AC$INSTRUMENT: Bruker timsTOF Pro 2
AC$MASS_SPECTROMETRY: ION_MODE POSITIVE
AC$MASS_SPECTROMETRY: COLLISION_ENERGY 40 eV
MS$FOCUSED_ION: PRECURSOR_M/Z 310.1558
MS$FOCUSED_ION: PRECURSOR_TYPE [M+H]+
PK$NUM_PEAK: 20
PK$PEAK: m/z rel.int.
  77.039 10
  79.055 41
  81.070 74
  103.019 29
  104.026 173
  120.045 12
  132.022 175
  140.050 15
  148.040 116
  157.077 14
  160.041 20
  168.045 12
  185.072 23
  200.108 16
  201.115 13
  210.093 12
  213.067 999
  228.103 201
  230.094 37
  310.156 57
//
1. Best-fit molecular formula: C18H19N3O2
2. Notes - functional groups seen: amide; benzene ring; piperidine; pyrrolidine
3. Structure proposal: O=C(c1ccc(-c2nc(C3CC3)no2)cc1)N1CC2CCC1C2
